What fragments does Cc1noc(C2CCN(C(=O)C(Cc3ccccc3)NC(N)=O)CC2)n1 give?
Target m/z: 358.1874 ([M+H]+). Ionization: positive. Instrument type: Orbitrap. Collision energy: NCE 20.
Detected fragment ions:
168.1133 (100), 315.1820 (24), 163.0867 (20), 120.0808 (17), 341.1611 (4), 191.0815 (4)
